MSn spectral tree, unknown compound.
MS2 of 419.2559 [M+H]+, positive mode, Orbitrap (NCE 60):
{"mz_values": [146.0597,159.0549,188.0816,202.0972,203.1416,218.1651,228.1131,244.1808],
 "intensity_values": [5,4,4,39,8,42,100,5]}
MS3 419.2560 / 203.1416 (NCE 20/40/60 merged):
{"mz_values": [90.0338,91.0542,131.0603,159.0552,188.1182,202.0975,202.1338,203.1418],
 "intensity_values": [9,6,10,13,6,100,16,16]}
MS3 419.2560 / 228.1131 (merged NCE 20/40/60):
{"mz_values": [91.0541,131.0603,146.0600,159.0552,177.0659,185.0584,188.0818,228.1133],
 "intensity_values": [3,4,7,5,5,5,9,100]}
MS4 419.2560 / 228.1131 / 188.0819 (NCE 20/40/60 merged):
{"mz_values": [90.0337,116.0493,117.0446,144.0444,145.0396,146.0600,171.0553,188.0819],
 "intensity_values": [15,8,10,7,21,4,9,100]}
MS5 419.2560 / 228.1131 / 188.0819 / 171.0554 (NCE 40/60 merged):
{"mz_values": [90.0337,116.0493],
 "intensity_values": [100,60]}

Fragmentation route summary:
C24H31N6O+, minus C12H14N3O gives C12H17N3+
C24H31N6O+, minus C11H17N3 gives C13H14N3O+, minus C3H4 gives C10H10N3O+, minus H3N gives C10H7N2O+
1. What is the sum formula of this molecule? C24H30N6O
2. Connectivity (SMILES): C1CN(c2nc(C(C)(C)C)nc3c2CCC3)CCN1c1nc2ccccc2c(=O)n1C
